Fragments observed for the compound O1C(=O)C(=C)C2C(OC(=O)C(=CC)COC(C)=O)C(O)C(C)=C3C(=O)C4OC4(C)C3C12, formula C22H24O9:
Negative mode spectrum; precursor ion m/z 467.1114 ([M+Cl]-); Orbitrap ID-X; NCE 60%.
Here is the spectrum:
59.0135 [0.825], 97.0292 [0.273], 121.0657 [0.233], 144.0574 [0.222], 145.0658 [0.202], 157.0654 [0.427], 159.0811 [0.353], 173.0969 [0.504], 177.0553 [0.857], 183.0808 [0.283], 185.0603 [0.449], 186.0680 [1.000], 187.0758 [0.214], 201.0910 [0.328], 211.0752 [0.219], 214.0632 [0.252]
